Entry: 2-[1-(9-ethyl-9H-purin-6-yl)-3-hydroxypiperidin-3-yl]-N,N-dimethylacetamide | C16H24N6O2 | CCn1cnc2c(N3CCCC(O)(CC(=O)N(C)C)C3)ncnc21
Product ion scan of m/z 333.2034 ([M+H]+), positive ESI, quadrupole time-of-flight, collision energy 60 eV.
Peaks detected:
+++, > 30 %: 77.039, 119.036, 136.062, 148.062, 164.093, 176.094, 214.109, 242.141.
CCS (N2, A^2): 175.9
